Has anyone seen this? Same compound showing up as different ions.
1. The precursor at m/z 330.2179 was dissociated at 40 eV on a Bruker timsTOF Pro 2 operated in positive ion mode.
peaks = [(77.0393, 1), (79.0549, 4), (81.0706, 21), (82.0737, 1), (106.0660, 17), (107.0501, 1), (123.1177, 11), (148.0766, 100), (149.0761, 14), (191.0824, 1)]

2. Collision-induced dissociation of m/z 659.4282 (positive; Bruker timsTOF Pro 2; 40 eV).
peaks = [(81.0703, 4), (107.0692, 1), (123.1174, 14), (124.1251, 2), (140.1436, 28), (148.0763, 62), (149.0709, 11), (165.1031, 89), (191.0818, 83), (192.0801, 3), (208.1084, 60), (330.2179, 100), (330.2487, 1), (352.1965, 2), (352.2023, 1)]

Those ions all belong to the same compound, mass 329.2106 from 330.2179 as [M+H]+; 329.2105 from 659.4282 as [2M+H]+.
1. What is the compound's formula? C19H27N3O2
2. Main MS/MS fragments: from the [M+H]+ precursor, 148.0766 C9H10NO+, 123.1177 C9H15+, 106.0660 C7H8N+, 81.0706 C6H9+, 79.0549 C6H7+
3. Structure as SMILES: CC(=O)Nc1cccc(CNC(=O)NC(C)C2CC3CCC2C3)c1
4. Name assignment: N-[3-({[(1-{bicyclo[2.2.1]heptan-2-yl}ethyl)carbamoyl]amino}methyl)phenyl]acetamide
